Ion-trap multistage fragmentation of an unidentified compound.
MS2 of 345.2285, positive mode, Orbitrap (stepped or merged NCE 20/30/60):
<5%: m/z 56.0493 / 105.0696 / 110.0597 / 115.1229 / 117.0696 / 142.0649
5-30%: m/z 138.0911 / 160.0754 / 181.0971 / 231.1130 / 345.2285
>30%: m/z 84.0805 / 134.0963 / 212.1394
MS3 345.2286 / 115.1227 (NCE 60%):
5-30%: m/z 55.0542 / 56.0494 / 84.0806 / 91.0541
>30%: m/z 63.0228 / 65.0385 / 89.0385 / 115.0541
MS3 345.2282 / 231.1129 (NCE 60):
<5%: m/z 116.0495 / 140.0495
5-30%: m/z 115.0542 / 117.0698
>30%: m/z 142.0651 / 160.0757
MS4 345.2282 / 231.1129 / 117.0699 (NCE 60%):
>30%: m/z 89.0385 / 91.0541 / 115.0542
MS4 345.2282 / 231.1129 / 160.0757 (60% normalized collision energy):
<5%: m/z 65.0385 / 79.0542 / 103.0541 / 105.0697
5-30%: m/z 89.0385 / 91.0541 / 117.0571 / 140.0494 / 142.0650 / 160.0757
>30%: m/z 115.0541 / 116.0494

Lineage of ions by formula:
C19H29N4O2+, minus C13H14N2O2 gives C6H15N2+
C19H29N4O2+, minus C6H14N2 gives C13H15N2O2+, minus C4H6N2O2 gives C9H9+
C19H29N4O2+, minus C6H14N2 gives C13H15N2O2+, minus C3H5NO gives C10H10NO+
{"adduct": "[M+H]+", "formula": "C19H28N4O2", "smiles": "CNC1CCCN(C(=O)CCNC(=O)N2CCc3ccccc3C2)C1"}
